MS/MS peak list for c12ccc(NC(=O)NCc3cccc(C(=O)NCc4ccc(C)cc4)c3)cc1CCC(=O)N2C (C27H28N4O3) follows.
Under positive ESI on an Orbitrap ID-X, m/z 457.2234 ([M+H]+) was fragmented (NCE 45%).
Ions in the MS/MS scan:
<p m="105.0694" h="1000"/> (C8H9+)
<p m="177.1020" h="585"/> (C10H13N2O+)
<p m="202.1083" h="213"/>
<p m="228.0928" h="117"/>
